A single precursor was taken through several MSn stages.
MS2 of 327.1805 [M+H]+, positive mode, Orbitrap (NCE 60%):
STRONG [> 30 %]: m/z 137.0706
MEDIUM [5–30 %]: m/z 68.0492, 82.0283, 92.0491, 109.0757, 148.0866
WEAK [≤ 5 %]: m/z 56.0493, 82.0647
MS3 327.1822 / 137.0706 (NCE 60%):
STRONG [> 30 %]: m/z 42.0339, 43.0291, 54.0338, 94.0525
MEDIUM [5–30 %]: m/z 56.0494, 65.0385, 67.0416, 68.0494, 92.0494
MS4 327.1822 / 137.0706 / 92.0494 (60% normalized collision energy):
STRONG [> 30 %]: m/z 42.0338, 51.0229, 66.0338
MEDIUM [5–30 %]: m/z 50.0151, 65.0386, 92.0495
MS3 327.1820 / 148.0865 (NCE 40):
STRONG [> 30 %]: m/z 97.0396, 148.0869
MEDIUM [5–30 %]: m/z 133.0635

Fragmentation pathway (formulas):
C18H23N4O2+, minus C11H14N2O gives C7H9N2O+, minus CH3NO gives C6H6N+
C18H23N4O2+, minus C10H13NO2 gives C8H10N3+
MolecularFormula:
C18H22N4O2
Structure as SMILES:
CCc1nn(C)cc1C(=O)NC1CCC(=O)NC1c1ccccc1
Identify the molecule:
rac-3-ethyl-1-methyl-N-[(2R,3S)-6-oxo-2-phenylpiperidin-3-yl]-1H-pyrazole-4-carboxamide
